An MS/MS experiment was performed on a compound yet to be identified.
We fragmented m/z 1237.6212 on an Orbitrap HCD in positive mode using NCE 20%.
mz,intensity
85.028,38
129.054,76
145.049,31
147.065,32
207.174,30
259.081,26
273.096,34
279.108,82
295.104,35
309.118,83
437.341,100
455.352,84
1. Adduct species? [M+H]+
2. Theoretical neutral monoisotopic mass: 1236.6139
3. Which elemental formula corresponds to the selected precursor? C59H97O27+
4. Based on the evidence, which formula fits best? C59H96O27
5. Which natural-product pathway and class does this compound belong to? Terpenoids; Triterpenoids
6. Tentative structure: C12(C)CCC(OC3OCC(O)C(OC4OC(CO)C(O)C(O)C4O)C3O)C(C)(CO)C1CCC1(C)C2CC=C2C3CC(C)(C)CCC3(C(=O)OC3OC(COC4OC(CO)C(OC5OC(C)C(O)C(O)C5O)C(O)C4O)C(O)C(O)C3O)CCC21C
7. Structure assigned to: leiyemudanoside B
